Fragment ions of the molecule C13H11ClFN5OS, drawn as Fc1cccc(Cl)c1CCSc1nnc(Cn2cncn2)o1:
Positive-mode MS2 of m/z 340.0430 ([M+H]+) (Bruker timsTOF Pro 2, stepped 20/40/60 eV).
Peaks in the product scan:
mid | 340.043 [C13H12ClFN5OS+] / 121.045 [C8H6F+] / 137.016 [C8H6Cl+] / 102.046 / 271.011 [C11H9ClFN2OS+]
high | 157.022 [C8H7ClF+] / 101.039 [C8H5+]
CCS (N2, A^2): 182.5
